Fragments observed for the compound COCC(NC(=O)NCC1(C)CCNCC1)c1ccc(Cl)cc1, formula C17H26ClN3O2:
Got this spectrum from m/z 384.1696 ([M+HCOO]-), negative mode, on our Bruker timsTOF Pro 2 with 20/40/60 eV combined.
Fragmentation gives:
Tall (>30%): m/z 152.027 [C8H7ClN-], 338.165 [C17H25ClN3O2-]
Medium (5-30%): m/z 111.000 [C6H4Cl-], 384.170
Short (<5%): m/z 306.135
